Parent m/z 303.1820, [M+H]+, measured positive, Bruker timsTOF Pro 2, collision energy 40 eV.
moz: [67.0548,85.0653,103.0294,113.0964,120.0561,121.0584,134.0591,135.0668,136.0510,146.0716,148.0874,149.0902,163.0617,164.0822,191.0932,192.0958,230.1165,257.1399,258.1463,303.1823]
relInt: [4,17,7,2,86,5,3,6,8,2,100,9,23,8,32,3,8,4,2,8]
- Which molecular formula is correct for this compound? C16H22N4O2
- Enter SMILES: CCNc1ccc(-c2noc(C3(OCC)CCCC3)n2)cn1
- Compound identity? 5-[5-(1-ethoxycyclopentyl)-1,2,4-oxadiazol-3-yl]-N-ethylpyridin-2-amine
